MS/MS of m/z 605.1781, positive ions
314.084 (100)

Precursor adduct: [2M+Na]+. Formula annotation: C10H12F3N5O2. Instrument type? Bruker timsTOF Pro 2. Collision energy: 40 eV. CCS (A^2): 227.1.
